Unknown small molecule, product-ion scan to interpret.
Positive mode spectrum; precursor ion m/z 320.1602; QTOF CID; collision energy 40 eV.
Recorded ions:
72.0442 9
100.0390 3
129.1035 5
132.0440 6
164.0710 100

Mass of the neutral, [M+H]+ basis: 320.1602 - 1.0073 = 319.1529 Da
Note: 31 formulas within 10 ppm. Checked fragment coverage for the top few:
C16H21N3O4 -0.9 ppm, 100%
C10H22N7O3P +2.3 ppm, 100%
C9H21N9O2S -3.0 ppm, 95%
C12H17N9O2 +7.5 ppm, 100%
C14H18FN7O -8.7 ppm, 100%
Coverage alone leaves C16H21N3O4 and C12H17N9O2 tied. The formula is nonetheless C16H21N3O4 (-0.9 ppm, RDBE 8).
Peak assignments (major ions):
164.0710 C9H10NO2+, loss of C7H12N2O2
132.0440 C8H6NO+, loss of C8H16N2O3
129.1035 C6H13N2O+, loss of C10H9NO3
72.0442 C3H6NO+, loss of C13H16N2O3
Answer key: methyl 4-[({[(cyclopropylcarbamoyl)methyl](methyl)carbamoyl}methyl)amino]benzoate (C16H21N3O4); SMILES COC(=O)c1ccc(NCC(=O)N(C)CC(=O)NC2CC2)cc1
